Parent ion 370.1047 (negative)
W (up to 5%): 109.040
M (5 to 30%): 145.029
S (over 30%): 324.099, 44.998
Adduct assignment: [M+HCOO]-. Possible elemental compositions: C9H17ClFN7O3 (-0.1 ppm), C17H21ClFNS (-0.7 ppm), C17H15N3O4 (+0.7 ppm); 28 CHNOPSFCl formulas within 5 ppm. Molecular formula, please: C17H15N3O4. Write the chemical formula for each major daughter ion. 324.099 C17H14N3O4-, 145.029 C9H5O2-, 109.040 C5H5N2O-. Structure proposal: Cc1ccc(=O)n(CCNC(=O)c2cc(=O)c3ccccc3o2)n1. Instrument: Orbitrap ID-X. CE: NCE 15.
